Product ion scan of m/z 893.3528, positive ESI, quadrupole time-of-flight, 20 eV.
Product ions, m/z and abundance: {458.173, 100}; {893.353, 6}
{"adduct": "[2M+Na]+", "neutral_mass": "435.1828", "formula": "C21H29N3O5S"}
